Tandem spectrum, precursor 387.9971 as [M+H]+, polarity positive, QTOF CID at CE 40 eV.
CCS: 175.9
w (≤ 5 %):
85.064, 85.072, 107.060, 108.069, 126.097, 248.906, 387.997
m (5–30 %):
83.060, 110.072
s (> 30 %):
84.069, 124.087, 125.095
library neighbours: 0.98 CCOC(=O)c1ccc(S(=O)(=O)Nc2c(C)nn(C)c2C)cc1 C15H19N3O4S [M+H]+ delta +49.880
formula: C13H14BrN3O4S
fragments: 124.087 C6H10N3+; 110.072 C5H8N3+; 107.060 C6H7N2+
smiles: Cc1nn(C)c(C)c1NS(=O)(=O)c1cc(C(=O)O)ccc1Br
